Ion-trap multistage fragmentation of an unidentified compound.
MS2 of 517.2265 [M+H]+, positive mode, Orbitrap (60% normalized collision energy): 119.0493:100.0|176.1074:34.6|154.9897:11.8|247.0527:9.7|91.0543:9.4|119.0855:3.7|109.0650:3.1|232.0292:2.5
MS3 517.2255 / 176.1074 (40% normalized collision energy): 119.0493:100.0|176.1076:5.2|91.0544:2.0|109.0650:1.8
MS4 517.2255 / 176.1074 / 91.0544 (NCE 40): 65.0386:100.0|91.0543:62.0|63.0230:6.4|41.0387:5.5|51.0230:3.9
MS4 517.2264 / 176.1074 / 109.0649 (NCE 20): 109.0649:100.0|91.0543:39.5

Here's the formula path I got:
C31H34ClN2O3+, minus C20H20ClNO2 gives C11H14NO+, minus C4H7NO gives C7H7+
Question: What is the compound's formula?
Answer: C31H33ClN2O3
Question: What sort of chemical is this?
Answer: Homoisoflavonoids / Homoisoflavones
Question: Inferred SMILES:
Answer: Cc1ccc(C(=O)N(CCCN)C(c2oc3cc(Cl)ccc3c(=O)c2Cc2ccccc2)C(C)C)cc1
